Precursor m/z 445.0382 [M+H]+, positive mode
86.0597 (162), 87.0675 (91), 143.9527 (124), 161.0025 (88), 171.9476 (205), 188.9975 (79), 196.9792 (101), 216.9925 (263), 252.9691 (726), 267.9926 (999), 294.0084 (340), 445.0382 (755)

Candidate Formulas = C12H16Cl2F5N4O2P (+0.3 ppm), C18H18Cl2N2O5S (-1.0 ppm), C11H18Cl2N8O3S2 (-2.5 ppm); 195 CHNOPSFCl formulas within 5 ppm
Formula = C18H18Cl2N2O5S
Smiles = COc1ccc(NC(=O)c2cc(S(=O)(=O)N3CCOCC3)c(Cl)cc2Cl)cc1
Instrument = Orbitrap ID-X, MSn scans merged into one pseudo-MS2
Collision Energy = NCE 20/40/45/60 merged
